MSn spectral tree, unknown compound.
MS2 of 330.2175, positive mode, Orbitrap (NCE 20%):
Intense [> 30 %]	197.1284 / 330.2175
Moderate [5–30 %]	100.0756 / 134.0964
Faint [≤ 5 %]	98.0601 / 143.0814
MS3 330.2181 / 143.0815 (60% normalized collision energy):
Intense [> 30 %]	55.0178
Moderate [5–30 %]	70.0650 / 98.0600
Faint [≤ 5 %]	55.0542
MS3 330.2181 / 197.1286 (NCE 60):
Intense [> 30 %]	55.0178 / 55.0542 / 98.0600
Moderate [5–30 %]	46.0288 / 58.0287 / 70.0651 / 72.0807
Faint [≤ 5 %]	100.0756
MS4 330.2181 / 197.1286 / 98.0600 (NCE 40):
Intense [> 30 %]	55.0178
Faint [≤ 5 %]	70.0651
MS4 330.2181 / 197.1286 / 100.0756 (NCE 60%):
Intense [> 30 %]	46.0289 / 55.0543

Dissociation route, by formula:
C19H28N3O2+, minus C13H17N gives C6H11N2O2+
C19H28N3O2+, minus C9H11N gives C10H17N2O2+, minus C5H9NO gives C5H8NO+
C19H28N3O2+, minus C9H11N gives C10H17N2O2+, minus C5H7NO gives C5H10NO+
- Which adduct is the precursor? [M+H]+
- Give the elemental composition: C19H27N3O2
- In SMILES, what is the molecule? CCC(CNC(=O)C1CCCC(=O)N1)N1CCc2ccccc2C1
